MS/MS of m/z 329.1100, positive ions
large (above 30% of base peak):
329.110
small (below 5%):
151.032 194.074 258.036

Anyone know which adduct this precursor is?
[M+H]+
Candidate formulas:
C13H20N4O2S2 (-0.1 ppm), C14H26Cl2O2S (-1.0 ppm), C23H17Cl (+2.6 ppm); 36 CHNOPSFCl formulas within 5 ppm
What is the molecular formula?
C13H20N4O2S2
Interpreted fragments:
258.036 C9H12N3O2S2+
Moieties:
sulfonamide, pyrrolidine, thiazole
In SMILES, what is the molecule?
O=S(=O)(N1CCCC1)N1CC2CN(c3nccs3)CC2C1
Which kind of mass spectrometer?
Orbitrap ID-X
Which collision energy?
20% (normalized)
